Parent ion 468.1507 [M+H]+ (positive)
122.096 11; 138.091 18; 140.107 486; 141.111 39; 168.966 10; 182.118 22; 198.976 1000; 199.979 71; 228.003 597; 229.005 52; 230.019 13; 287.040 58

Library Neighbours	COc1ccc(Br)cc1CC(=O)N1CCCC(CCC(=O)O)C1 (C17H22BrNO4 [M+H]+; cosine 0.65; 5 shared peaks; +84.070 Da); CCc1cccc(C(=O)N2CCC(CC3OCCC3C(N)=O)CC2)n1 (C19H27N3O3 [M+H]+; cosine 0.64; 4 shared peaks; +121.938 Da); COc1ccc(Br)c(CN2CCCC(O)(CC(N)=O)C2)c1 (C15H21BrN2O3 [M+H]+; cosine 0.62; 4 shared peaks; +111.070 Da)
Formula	C21H30BrN3O4
Smiles	CNC(=O)CN(Cc1cc(OC)ccc1Br)C(=O)CCC1CCN(C(C)=O)CC1
Instrument	Bruker timsTOF Pro 2
Collision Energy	40 eV
Ccs	193.5
